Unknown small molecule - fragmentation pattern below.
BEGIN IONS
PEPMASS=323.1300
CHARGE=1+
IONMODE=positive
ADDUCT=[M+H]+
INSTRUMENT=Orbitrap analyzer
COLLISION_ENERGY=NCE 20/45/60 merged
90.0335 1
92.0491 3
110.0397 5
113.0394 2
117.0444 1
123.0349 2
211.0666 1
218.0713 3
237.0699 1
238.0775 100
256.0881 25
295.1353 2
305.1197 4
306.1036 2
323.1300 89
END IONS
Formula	C18H15FN4O
Smiles	c1cc(Nc2nc(C(=O)NC3CC3)nc3ccccc23)ccc1F
